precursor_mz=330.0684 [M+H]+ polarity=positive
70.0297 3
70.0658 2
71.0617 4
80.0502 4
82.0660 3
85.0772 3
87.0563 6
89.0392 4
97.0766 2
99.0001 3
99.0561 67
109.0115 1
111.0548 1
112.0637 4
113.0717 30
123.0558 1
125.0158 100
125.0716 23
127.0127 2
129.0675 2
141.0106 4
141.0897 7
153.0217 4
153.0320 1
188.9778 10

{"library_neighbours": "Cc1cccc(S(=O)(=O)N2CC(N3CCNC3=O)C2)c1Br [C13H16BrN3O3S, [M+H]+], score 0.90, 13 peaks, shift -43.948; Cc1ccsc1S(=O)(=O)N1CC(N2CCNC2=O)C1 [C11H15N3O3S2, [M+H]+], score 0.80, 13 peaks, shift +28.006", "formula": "C13H16ClN3O3S", "fragments": "188.9778 C7H6ClO2S+, 125.0716 C6H9N2O+, 125.0158 C7H6Cl+, 113.0717 C5H9N2O+, 99.0561 C4H7N2O+", "rdbe": "7", "smiles": "Cc1cccc(Cl)c1S(=O)(=O)N1CC(N2CCNC2=O)C1", "instrument": "Bruker timsTOF Pro 2", "collision_energy": "40 eV", "ccs": "167.7"}
